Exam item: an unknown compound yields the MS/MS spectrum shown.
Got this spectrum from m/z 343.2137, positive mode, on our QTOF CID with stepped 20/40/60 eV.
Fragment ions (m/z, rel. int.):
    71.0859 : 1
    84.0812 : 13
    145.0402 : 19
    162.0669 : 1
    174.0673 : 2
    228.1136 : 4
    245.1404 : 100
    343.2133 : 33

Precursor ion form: [M+H]+. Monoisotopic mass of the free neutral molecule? 342.2056. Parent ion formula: C19H27N4O2+. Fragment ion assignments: 245.1404 C13H17N4O+; 228.1136 C13H14N3O+; 145.0402 C8H5N2O+; 84.0812 C5H10N+. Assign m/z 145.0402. C8H5N2O+. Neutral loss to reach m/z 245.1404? C6H10O. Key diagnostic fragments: 84.0812 = tetrahydropyridinium (piperidine type). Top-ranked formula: C19H26N4O2. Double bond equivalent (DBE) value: 9. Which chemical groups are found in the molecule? amide; benzene ring; piperidine; pyrazole. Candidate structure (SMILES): CCC(CC)C(=O)N1CCC(NC(=O)c2n[nH]c3ccccc23)CC1. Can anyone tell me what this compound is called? N-[1-(2-ethylbutanoyl)piperidin-4-yl]-1H-indazole-3-carboxamide.
